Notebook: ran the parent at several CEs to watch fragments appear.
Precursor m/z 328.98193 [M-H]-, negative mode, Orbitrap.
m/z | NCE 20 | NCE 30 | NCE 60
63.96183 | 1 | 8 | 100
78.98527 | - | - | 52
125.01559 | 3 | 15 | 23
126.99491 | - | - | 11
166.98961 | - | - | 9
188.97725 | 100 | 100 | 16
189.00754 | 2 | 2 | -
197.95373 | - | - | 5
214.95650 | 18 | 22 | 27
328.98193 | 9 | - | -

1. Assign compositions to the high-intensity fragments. 214.95650 C8H4ClO3S-; 78.98527 CH3O2S-; 63.96183 O2S-
2. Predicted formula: C12H11ClN2O3S2
3. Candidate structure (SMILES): Cc1csc(NC(=O)CS(=O)(=O)c2ccc(Cl)cc2)n1
4. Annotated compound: 2-[(4-chlorophenyl)sulfonyl]-N-(4-methyl-1,3-thiazol-2-yl)acetamide
